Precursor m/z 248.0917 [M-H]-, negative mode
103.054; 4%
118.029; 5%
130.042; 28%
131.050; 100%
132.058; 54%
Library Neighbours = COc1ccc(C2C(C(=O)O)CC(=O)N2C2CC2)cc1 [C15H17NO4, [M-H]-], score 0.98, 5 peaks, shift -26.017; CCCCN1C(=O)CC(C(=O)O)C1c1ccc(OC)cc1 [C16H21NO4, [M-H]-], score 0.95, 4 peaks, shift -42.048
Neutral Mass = 249.1001
Candidate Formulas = C8H16ClN5O2 (-1.1 ppm), C13H15NO4 (-4.5 ppm), C10H16FNO5 (-9.1 ppm); 13 CHNOPSFCl formulas within 10 ppm
Formula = C13H15NO4
Fragments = 132.058 C9H8O-; 131.050 C9H7O-; 130.042 C9H6O-
Groups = carboxylic acid, lactam, methoxy, benzene ring
Smiles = O(C)c1ccc(C2C(C(=O)O)CC(=O)N2C)cc1
Name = 2-(4-methoxyphenyl)-1-methyl-5-oxopyrrolidine-3-carboxylic acid
Instrument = Bruker timsTOF Pro 2
Collision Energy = 60 eV
Ccs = 174.4
